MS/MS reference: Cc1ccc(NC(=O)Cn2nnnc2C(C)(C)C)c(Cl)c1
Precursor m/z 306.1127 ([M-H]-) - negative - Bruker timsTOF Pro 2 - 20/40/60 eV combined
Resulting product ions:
below 5%	97.078, 278.106, 140.107
5-30%	99.082
above 30% of base peak	306.113, 139.099, 125.083
Collision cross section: 178.8
